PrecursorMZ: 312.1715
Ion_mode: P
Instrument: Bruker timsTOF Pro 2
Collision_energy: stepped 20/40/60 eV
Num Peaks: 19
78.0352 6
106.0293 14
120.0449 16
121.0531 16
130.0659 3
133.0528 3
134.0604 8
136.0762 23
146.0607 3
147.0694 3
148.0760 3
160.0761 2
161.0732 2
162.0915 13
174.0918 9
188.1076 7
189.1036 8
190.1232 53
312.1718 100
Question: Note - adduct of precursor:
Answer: [M+H]+
Question: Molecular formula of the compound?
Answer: C18H21N3O2
Question: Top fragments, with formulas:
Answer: 190.1232 C12H16NO+; 189.1036 C11H13N2O+; 174.0918 C11H12NO+; 162.0915 C10H12NO+; 136.0762 C8H10NO+; 121.0531 C7H7NO+; 120.0449 C7H6NO+; 106.0293 C6H4NO+
Question: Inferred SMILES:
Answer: COc1ccccc1N1CCC(NC(=O)c2cccnc2)CC1
